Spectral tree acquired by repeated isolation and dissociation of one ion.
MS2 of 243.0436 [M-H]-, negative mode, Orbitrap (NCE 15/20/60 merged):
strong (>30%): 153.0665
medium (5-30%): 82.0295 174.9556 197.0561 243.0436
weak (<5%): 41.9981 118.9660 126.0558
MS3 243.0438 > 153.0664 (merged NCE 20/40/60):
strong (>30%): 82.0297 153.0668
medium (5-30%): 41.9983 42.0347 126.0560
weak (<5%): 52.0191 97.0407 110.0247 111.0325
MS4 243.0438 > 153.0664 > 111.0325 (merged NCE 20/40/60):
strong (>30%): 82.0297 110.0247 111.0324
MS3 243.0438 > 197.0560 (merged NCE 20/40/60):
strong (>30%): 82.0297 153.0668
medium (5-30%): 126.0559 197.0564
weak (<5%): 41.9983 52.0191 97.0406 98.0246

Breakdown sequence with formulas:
C9H11N2O4S- -(C2H2O2S)-> C7H9N2O2- -(C2H4N)-> C5H5NO2-
C9H11N2O4S- -(CH2S)-> C8H9N2O4-
- State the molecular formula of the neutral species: C9H12N2O4S
- Exam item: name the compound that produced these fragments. Pidotimod
- Connectivity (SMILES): O=C1CCC(C(=O)N2CSCC2C(=O)O)N1
